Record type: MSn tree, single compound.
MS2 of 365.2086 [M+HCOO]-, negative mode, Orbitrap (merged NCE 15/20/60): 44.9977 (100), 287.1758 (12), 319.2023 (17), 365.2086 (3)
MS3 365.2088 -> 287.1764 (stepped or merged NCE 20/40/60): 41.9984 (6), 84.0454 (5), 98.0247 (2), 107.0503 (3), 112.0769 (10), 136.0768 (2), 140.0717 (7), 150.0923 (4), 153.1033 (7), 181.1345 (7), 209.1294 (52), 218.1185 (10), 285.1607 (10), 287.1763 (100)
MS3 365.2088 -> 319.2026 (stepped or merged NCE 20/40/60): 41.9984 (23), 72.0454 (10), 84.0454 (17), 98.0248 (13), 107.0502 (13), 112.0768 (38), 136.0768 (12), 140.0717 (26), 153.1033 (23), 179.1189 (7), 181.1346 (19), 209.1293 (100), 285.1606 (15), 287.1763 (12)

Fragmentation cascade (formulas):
C19H29N2O5- -(C2H6O3)-> C17H23N2O2-
C19H29N2O5- -(CH2O2)-> C18H27N2O3-
1. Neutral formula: C18H28N2O3
2. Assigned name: Dap-NE
3. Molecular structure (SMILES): COC(C1CCCN1)C(C)C(=O)NC(C)C(O)c1ccccc1
